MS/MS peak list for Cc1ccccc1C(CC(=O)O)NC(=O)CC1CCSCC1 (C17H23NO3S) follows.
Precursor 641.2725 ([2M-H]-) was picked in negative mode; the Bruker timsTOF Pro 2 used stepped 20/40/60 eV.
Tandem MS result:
#mass/charge	intensity [%]	label
158.065	14	C7H12NOS-
178.087	7	C10H12NO2-
320.133	100	C17H22NO3S-
